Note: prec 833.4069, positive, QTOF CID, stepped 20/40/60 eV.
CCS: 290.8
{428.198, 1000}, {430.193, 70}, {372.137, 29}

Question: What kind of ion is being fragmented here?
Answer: [2M+Na]+
Question: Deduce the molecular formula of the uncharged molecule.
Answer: C21H31N3O3S
